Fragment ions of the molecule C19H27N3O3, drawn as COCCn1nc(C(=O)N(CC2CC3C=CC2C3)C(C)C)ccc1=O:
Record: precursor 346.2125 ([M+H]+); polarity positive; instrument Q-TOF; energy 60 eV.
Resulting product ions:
x 206.0929 i 0.41 id C10H12N3O2+
x 166.0619 i 0.12 id C7H8N3O2+
x 151.0506 i 0.16 id C7H7N2O2+
x 123.0561 i 0.28 id C6H7N2O+
x 91.0553 i 0.21 id C7H7+
x 84.0451 i 0.08 id C4H6NO+
x 79.0556 i 1.00 id C6H7+
x 77.0401 i 0.63 id C6H5+
Ion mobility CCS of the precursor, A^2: 186.6
